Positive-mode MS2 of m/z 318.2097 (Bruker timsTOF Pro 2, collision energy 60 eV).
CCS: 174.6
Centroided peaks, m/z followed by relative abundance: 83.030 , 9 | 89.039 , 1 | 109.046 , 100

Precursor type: [M+H]+
What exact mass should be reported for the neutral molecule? 317.2016
Provide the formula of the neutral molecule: C17H24FN5
Identify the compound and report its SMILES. CC(C)(C)n1nnnc1CN(Cc1cccc(F)c1)C1CCC1
